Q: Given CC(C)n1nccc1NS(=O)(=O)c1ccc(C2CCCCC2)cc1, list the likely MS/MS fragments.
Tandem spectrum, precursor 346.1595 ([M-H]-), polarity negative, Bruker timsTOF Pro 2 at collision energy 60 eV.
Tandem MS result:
picco 223.080 int. 1.00 <C12H15O2S->; picco 159.118 int. 0.83 <C12H15->; picco 108.056 int. 0.36 <C5H6N3->; picco 175.113 int. 0.31; picco 82.041 int. 0.29 <C3H4N3->; picco 63.963 int. 0.26 <O2S->; picco 302.098 int. 0.08 <C15H16N3O2S->; picco 240.150 int. 0.08
CCS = 191.8
